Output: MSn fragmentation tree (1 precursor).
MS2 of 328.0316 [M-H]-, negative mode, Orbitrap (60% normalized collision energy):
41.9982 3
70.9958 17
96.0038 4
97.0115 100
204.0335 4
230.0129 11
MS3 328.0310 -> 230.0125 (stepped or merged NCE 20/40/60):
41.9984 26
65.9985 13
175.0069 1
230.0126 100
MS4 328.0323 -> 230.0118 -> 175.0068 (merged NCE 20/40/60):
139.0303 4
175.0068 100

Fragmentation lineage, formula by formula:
C16H11ClN3OS- -(C5H6S)-> C11H5ClN3O- -(C2HNO)-> C9H4ClN2-
{"formula": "C16H12ClN3OS", "smiles": "Cc1ccsc1C(=O)Nc1cnc(-c2ccc(Cl)cc2)nc1"}
